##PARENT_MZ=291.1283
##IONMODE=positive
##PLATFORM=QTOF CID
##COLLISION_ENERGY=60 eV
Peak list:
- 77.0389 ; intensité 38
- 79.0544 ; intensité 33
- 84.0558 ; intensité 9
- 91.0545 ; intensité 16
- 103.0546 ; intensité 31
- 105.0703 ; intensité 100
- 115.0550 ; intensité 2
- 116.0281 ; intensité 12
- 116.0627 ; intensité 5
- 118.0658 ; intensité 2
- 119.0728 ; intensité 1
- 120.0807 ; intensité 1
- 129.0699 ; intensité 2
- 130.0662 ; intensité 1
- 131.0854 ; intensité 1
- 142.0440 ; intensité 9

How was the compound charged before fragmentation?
[M+H]+
Composition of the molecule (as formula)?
C14H18N4OS
Structure, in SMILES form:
CC(Sc1nncn1C)C(=O)NCCc1ccccc1
